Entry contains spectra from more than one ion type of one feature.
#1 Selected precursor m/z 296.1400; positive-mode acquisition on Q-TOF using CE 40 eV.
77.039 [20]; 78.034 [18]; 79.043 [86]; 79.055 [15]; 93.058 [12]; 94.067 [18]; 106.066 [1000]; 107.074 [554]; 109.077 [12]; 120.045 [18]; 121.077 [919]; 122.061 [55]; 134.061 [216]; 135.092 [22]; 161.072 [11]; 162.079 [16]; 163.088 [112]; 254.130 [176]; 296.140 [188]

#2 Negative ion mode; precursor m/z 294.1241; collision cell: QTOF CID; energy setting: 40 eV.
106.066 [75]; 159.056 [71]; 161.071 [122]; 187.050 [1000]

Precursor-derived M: 295.1327 from 296.1400 as [M+H]+; 295.1314 from 294.1241 as [M-H]-.
Which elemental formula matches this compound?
C17H17N3O2
Fragment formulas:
from the [M+H]+ precursor, 254.130 C15H16N3O+; 134.061 C8H8NO+; 121.077 C7H9N2+; 107.074 C7H9N+; 106.066 C7H8N+
Proposed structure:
CC(C(=O)Nc1ccc2c(c1)NC(=O)CC2)c1cccnc1
